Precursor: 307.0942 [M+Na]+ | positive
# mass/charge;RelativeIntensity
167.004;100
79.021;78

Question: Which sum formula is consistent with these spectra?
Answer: C17H16O4
Question: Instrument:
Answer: Orbitrap ID-X
Question: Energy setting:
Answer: NCE 30%
